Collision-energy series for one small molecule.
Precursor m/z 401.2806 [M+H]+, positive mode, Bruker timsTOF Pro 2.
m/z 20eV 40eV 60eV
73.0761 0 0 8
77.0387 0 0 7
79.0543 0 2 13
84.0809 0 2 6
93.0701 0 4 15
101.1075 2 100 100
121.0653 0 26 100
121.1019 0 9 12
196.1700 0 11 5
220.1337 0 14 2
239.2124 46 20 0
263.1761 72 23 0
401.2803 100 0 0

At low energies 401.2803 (C24H37N2O3+) dominates the spectrum; 121.0653 (C8H9O+) does so at high energies.
Exercise: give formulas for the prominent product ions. 263.1761 C15H23N2O2+, 239.2124 C14H27N2O+, 220.1337 C13H18NO2+, 196.1700 C12H22NO+, 121.1019 C9H13+, 121.0653 C8H9O+, 101.1075 C5H13N2+, 93.0701 C7H9+. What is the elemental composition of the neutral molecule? C24H36N2O3. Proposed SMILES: COc1ccc(CCC(=O)N2CCCN(C(=O)CCC3CCCCC3)CC2)cc1.
